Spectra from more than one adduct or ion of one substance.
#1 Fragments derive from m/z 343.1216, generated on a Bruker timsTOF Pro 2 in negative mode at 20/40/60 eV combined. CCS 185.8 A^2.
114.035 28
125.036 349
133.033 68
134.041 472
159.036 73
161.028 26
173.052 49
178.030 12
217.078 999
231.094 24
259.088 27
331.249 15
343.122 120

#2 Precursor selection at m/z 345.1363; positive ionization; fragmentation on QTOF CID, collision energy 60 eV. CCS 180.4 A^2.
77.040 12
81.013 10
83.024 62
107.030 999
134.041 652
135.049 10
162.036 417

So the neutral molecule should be 344.1289 from 343.1216 as [M-H]-; 344.1290 from 345.1363 as [M+H]+.
Formula	C17H17FN4O3
Fragments	from the [M-H]- precursor, 217.078 C12H10FN2O-; 159.036 C9H4FN2-; 134.041 C8H5FN-; 133.033 C8H4FN-; 125.036 C5H5N2O2-
Smiles	Cc1noc(C2CN(C(=O)c3cc4cc(F)ccc4[nH]3)CC(C)O2)n1
Name	5-fluoro-2-[(2R,6R)-2-methyl-6-(3-methyl-1,2,4-oxadiazol-5-yl)morpholine-4-carbonyl]-1H-indole
